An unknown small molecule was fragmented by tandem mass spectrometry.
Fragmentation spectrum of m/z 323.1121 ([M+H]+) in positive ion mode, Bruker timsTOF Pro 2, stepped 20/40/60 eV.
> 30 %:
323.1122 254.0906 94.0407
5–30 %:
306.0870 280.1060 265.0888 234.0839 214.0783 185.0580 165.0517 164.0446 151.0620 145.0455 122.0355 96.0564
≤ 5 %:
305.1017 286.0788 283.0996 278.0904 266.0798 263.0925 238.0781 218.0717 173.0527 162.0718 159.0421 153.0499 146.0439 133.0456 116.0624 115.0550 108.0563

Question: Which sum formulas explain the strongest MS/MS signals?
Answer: 280.1060 C14H13F3N3+, 151.0620 C6H7N4O+, 122.0355 C5H4N3O+
Question: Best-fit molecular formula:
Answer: C15H13F3N4O
Question: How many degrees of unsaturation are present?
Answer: 10
Question: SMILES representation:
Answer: Nc1nccnc1C(=O)NC1CC1c1ccccc1C(F)(F)F
